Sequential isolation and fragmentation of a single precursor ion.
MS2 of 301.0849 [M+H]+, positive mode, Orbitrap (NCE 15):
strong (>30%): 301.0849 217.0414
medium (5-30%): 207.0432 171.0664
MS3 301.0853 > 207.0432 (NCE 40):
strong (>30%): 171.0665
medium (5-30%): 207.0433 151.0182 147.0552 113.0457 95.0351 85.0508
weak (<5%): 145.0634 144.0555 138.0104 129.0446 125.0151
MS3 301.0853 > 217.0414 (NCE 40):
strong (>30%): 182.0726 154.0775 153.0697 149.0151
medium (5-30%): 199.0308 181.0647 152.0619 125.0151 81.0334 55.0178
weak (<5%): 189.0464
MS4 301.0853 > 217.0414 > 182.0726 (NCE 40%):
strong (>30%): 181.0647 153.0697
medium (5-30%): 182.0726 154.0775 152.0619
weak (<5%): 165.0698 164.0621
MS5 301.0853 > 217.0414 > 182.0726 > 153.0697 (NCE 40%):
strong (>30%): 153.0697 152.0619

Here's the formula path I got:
C15H14ClN4O+ -(C6H6O)-> C9H8ClN4+
C15H14ClN4O+ -(C2H4N4)-> C13H10ClO+ -(Cl)-> C13H10O+ -(CHO)-> C12H9+
- Elemental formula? C15H13ClN4O
- What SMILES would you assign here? Clc1ccccc1C1CC(c2ccco2)n2ncnc2N1
- Compound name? 5-(2-chlorophenyl)-7-(2-furyl)-4,5,6,7-tetrahydro[1,2,4]triazolo[1,5-a]pyrimidine
